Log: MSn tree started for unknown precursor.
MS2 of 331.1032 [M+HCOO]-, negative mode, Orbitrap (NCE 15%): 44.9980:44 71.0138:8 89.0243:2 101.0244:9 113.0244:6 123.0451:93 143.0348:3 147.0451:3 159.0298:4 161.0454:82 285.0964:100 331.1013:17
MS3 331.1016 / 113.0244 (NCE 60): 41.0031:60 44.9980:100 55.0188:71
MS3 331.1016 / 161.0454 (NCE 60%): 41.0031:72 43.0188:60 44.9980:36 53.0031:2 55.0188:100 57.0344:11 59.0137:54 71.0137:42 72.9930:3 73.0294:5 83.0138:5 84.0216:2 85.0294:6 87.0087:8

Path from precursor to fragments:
C14H19O9-, minus C9H14O6 gives C5H5O3-
C14H19O9-, minus C8H10O4 gives C6H9O5-
FORMULA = C13H18O7
SMILES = c1c(O)cc(C)cc1OC1OC(CO)C(O)C(O)C1O
NAME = Orcinol glucoside
MAIN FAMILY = Hypoxidaceae
